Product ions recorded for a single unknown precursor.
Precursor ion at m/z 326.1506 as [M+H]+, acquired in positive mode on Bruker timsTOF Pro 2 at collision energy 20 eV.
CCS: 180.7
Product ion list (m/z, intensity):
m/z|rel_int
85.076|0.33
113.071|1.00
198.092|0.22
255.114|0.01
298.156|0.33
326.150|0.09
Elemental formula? C18H19N3O3
Write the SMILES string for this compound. O=C1CN(CC(=O)Nc2ccccc2Oc2ccccc2)CCN1
Name: 2-(3-oxopiperazin-1-yl)-N-(2-phenoxyphenyl)acetamide
